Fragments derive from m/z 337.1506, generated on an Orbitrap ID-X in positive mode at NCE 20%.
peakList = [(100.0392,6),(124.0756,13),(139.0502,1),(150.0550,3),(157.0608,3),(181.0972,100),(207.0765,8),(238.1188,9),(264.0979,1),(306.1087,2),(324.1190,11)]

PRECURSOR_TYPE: [M+H]+
neutral_monoisotopic_mass: 336.1434
What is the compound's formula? C15H20N4O5
Which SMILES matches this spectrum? CNC(=O)c1ccc(OC)c(NC(=O)CNC(=O)CNC(C)=O)c1
